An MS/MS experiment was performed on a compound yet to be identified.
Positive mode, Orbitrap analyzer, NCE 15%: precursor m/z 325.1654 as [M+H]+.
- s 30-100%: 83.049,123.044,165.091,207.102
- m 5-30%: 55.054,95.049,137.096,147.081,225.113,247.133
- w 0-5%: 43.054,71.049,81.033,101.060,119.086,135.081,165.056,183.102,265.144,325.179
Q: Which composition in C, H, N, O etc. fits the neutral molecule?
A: C17H24O6
Q: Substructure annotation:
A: ester, ketone, alcohol
Q: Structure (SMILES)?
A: CC=C(C)C(=O)OC1C=C(CO)C(=O)C(OC(C)=O)C1C(C)C
